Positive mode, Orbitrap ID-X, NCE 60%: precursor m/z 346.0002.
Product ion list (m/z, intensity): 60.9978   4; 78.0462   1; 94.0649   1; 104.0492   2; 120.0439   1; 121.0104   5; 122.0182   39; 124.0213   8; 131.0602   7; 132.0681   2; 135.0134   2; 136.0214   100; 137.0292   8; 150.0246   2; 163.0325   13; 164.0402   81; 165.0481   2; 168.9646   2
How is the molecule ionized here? [M+H]+
Neutral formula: C15H12BrN3S
Ring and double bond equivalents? 11
Which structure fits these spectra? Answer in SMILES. Cn1c(=NN=Cc2ccc(Br)cc2)sc2ccccc21
